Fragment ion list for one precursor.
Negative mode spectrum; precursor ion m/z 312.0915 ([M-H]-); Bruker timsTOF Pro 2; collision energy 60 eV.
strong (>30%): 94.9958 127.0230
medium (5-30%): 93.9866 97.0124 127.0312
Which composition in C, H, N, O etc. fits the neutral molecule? C14H19NO5S. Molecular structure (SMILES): C(=O)(O)CC1(NC(=O)c2cc(COC)cs2)CCOCC1.
